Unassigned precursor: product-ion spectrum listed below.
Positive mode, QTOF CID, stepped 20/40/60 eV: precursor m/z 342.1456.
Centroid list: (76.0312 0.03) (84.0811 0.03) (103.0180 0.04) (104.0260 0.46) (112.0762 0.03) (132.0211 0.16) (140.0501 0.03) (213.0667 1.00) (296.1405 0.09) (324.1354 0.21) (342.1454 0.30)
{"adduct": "[M+H]+", "neutral_mass": "341.1376", "precursor_ion": "C18H20N3O4+", "fragments": "324.1354 C18H18N3O3+; 296.1405 C17H18N3O2+; 213.0667 C12H9N2O2+; 140.0501 C10H6N+; 103.0180 C7H3O+", "neutral_losses": "H2O (water) to 324.1354, CH2O2 (formic acid (or H2O + CO)) to 296.1405", "diagnostic_ions": "84.0811 = tetrahydropyridinium (piperidine type)", "formula": "C18H19N3O4", "rdbe": "11", "groups": "carboxylic acid; amide; benzene ring; piperidine", "name": "1-[4-(3-cyclopropyl-1,2,4-oxadiazol-5-yl)benzoyl]piperidine-3-carboxylic acid", "smiles": "O=C(O)C1CCCN(C(=O)c2ccc(-c3nc(C4CC4)no3)cc2)C1"}
